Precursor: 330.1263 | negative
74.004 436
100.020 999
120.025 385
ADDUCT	[M-H]-
CANDIDATE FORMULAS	C17H18FN3O3 (+1.1 ppm), C9H22FN5O5S (+3.0 ppm), C8H23FN7O2PS (-6.0 ppm), C12H24F3N3S2 (-8.4 ppm); 55 CHNOPSFCl formulas within 10 ppm
FORMULA	C17H18FN3O3
SMILES	N#Cc1cc(C(=O)NC2CCC(=O)NC2C2CCCO2)ccc1F
INSTRUMENT	Bruker timsTOF Pro 2
COLLISION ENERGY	60 eV
CCS	179.6
